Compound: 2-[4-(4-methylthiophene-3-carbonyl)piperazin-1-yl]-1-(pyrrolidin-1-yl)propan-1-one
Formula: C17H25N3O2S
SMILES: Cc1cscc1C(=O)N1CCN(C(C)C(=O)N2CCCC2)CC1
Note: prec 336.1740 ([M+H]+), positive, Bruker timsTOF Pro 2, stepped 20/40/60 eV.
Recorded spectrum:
97.011:77[C5H5S+] 125.006:999[C6H5OS+] 127.002:52 168.049:20[C8H10NOS+] 194.064:29[C10H12NOS+] 237.106:619[C12H17N2OS+] 239.103:38 336.175:254[C17H26N3O2S+]
